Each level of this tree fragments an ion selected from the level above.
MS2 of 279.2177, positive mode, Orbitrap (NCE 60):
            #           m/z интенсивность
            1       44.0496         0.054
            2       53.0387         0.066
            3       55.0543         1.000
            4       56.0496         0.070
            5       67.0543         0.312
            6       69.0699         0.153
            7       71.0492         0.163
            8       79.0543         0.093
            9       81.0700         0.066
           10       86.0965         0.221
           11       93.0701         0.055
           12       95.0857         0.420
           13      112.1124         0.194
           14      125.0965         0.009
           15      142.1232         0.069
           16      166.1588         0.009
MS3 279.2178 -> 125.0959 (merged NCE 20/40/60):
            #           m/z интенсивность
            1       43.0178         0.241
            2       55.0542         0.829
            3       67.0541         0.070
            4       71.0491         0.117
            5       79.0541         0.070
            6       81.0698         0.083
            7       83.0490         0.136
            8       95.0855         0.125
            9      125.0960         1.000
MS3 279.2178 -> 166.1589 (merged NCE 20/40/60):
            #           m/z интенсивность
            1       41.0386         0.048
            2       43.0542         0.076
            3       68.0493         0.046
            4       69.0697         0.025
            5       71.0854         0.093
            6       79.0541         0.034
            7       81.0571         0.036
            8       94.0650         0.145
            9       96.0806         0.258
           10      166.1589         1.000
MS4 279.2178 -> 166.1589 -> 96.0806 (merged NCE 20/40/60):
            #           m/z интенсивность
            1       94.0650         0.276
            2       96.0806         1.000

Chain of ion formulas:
C15H27N4O+ -(C7H14N4)-> C8H13O+
C15H27N4O+ -(C4H7N3O)-> C11H20N+ -(C5H10)-> C6H10N+
1. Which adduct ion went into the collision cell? [M+H]+
2. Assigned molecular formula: C15H26N4O
3. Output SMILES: CC(NC1CCOC2(CCC2)C1)C(C)(C)n1cncn1
